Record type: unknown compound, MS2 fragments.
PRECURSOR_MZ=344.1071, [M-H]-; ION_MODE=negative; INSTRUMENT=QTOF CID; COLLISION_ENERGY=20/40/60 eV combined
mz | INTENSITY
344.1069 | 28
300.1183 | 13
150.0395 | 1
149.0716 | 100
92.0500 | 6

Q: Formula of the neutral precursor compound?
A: C17H19N3O3S
Q: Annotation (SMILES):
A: Cc1nc2c(s1)C(N(C)C(=O)c1ccc(C(=O)O)c(C)n1)CCC2
